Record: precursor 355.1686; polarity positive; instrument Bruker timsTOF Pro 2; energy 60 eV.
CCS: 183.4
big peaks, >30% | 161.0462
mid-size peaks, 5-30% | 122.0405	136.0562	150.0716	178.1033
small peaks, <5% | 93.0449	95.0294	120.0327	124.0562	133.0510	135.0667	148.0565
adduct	[M+H]+
formula	C18H19FN6O
smiles	O=C(Nc1nc2ccccn2n1)NC1CCCN(c2ccccc2F)C1
